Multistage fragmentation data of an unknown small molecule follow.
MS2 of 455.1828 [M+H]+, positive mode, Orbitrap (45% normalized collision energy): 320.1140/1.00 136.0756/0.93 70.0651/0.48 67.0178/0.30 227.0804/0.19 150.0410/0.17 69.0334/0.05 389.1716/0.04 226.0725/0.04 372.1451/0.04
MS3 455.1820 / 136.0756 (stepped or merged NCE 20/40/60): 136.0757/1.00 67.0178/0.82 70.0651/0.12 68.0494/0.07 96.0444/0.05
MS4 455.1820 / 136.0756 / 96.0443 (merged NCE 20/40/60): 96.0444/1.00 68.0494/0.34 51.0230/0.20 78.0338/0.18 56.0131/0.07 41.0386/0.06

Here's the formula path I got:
C25H23N6O3+, minus C17H13N5O2 gives C8H10NO+, minus C3H4 gives C5H6NO+
1. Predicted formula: C25H22N6O3
2. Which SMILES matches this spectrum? c1(Oc2ccccc2)ccc(-n2c(=O)n(C3CCN(C(=O)C#CC)C3)c3ncnc(N)c32)cc1
3. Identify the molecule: Tirabrutinib
